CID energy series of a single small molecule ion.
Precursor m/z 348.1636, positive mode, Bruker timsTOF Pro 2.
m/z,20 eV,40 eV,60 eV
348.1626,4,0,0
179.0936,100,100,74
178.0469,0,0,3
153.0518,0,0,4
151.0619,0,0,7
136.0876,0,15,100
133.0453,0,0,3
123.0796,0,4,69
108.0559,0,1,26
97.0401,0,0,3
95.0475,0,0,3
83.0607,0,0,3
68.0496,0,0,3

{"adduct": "[M+H]+", "formula": "C17H19F2N5O", "smiles": "O=C(NCCc1nnc2n1CCC2)N1CCc2c(F)cc(F)cc2C1"}
